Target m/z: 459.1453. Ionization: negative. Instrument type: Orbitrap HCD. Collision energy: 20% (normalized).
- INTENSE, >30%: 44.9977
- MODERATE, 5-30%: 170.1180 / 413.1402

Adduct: [M+HCOO]-
Formula: C20H28Cl2N2O3
Fragments: 413.1402 C20H27Cl2N2O3-, 170.1180 C9H16NO2-
Neutral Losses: CH2O2 (formic acid from the adduct) to 413.1402
Groups: urea; benzene ring; aryl chloride
Smiles: O1CCN(C(=O)NCC(C)(C)c2ccc(Cl)c(Cl)c2)CCC12CCOCC2
